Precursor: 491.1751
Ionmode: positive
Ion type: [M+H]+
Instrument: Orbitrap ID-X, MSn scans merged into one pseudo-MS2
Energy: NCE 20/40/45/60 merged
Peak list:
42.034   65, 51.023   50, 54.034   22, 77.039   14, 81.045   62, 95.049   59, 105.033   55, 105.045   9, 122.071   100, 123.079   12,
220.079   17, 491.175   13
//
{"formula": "C26H26N4O4S", "diagnostic_ions": "105.033 = benzoyl, 77.039 = phenyl", "smiles": "CC(=C(CCOC(=O)c1ccccc1)SC(=O)c1ccccc1)N(C=O)Cc1cnc(C)nc1N", "name": "Bentiamine"}
